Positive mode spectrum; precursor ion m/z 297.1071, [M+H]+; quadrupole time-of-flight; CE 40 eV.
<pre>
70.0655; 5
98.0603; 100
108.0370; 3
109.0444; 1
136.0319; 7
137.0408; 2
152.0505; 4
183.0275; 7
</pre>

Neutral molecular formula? C14H17FN2O2S. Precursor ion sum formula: C14H18FN2O2S+. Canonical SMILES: CSCc1cc(C(=O)NC2CC(=O)N(C)C2)ccc1F.
